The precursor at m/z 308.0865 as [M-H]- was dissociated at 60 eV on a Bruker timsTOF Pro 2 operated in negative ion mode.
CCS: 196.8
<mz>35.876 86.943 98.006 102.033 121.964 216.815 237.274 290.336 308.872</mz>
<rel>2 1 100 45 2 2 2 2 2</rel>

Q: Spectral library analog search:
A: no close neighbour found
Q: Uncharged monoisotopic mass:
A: 309.0936
Q: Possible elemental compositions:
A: C17H15N3OS (+0.6 ppm), C8H19Cl2F2N5O (+1.0 ppm), C12H18F2NO4P (-1.2 ppm), C10H12FN9S (+5.6 ppm), C11H20ClN3O3S (+7.7 ppm); 48 CHNOPSFCl formulas within 10 ppm
Q: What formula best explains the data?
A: C17H15N3OS
Q: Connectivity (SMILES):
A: Cc1nscc1C(=O)NC(c1ccccc1)c1cccnc1
